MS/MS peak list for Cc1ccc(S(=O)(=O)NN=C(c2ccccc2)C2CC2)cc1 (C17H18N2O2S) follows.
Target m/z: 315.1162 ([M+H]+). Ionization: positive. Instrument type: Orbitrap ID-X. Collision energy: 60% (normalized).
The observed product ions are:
91.054 236 C7H7+; 117.070 123; 119.060 208 C7H7N2+; 130.065 194 C9H8N+; 131.060 289 C8H7N2+
144.081 199 C10H10N+; 145.076 220 C9H9N2+; 159.092 1000 C10H11N2+
